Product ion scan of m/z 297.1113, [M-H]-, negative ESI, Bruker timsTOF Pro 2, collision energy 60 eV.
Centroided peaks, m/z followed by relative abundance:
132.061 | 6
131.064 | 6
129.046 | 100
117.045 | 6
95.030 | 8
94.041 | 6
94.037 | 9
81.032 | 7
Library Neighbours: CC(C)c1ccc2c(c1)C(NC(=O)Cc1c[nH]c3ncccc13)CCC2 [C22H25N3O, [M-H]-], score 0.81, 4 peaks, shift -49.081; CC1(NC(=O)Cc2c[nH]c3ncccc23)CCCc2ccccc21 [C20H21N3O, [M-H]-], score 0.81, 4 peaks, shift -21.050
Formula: C14H14N6O2
Rdbe: 11
Smiles: c1cncc2[nH]cc(CC(=O)Nc3cnn(CC(N)=O)c3)c12
Name: N-[1-(carbamoylmethyl)-1H-pyrazol-4-yl]-2-{1H-pyrrolo[2,3-c]pyridin-3-yl}acetamide
